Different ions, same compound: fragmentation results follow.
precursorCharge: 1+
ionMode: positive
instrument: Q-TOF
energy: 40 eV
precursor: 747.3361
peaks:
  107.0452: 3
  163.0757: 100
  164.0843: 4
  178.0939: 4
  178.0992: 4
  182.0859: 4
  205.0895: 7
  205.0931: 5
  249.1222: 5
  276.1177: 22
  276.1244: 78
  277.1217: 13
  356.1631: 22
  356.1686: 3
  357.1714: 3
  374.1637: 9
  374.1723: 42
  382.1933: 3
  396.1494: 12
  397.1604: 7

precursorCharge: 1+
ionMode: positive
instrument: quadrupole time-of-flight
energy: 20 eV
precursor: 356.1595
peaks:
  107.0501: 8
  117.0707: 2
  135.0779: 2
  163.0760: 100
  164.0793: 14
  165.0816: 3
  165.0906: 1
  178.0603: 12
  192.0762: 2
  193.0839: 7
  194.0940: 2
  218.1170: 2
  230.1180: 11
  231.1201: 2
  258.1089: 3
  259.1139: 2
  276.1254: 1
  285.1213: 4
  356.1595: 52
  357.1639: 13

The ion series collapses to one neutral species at 373.1644 from 747.3361 as [2M+H]+; 373.1628 from 356.1595 as [M+H-H2O]+.
Give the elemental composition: C19H23N3O5. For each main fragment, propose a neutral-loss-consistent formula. from the [2M+H]+ precursor, 374.1723 C19H24N3O5+; 249.1222 C13H17N2O3+; 163.0757 C10H11O2+. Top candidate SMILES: C(C(=O)Nc1cc(C)on1)N(C)C(=O)COc1ccc(C=CC)cc1OC.
